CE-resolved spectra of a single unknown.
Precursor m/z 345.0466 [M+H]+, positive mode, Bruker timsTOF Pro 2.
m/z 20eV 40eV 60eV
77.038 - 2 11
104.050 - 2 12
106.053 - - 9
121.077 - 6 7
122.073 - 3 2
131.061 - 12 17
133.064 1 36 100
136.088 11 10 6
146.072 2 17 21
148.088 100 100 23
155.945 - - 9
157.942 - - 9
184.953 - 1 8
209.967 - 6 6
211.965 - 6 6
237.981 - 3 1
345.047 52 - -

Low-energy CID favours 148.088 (C8H10N3+), whereas high-energy CID favours 133.064 (C7H7N3+).
1. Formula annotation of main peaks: 148.088 C8H10N3+, 146.072 C8H8N3+, 136.088 C7H10N3+, 133.064 C7H7N3+, 131.061 C8H7N2+, 104.050 C7H6N+
2. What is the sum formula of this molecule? C14H13BrN6
3. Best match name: 2-[2-(6-aminopyridazin-3-yl)pyrrolidin-1-yl]-5-bromopyridine-3-carbonitrile
4. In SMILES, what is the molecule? N#Cc1cc(Br)cnc1N1CCCC1c1ccc(N)nn1
